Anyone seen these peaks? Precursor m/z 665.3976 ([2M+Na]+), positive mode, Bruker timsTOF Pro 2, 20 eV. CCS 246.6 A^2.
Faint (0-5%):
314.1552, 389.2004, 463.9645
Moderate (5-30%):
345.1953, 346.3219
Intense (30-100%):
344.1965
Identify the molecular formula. C17H27N3O3.
